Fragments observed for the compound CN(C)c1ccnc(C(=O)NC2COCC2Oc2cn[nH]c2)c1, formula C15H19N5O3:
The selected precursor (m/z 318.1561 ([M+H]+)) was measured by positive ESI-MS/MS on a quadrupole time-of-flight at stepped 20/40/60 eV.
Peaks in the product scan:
79.0422 5 | 94.0655 6 |
106.0529 8 | 121.0765 58 |
148.0879 6 | 149.1077 26 |
166.0980 5 | 318.1563 100
Collision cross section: 174.9
